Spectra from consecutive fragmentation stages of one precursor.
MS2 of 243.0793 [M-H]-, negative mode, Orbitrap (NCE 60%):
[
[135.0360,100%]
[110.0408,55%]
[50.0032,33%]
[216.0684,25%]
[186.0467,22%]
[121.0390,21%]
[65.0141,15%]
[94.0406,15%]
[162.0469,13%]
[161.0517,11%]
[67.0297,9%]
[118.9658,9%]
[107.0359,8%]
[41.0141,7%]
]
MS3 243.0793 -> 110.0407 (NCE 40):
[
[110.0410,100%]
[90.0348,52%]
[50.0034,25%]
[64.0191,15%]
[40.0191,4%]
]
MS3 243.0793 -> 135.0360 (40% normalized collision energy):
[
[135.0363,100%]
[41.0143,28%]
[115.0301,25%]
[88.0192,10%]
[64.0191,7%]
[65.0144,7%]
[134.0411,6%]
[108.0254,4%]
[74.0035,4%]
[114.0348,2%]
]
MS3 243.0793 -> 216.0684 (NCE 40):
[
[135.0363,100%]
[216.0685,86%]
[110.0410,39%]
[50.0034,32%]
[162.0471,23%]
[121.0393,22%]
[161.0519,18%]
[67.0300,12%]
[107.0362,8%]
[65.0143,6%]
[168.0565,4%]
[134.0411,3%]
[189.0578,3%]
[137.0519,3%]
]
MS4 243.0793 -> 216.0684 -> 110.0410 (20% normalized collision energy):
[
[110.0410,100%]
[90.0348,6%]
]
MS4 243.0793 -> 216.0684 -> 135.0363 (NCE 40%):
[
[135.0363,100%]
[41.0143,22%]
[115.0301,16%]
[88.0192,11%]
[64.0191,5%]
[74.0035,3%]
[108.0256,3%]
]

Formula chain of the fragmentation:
C11H8FN6- -(C5H3N5)-> C6H5FN-
C11H8FN6- -(CHN)-> C10H7FN5- -(C4H2N4)-> C6H5FN-
- What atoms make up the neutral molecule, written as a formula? C11H9FN6
- Any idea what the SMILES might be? c1cc(F)ccc1Nc1[nH]nc2ncnc(N)c12
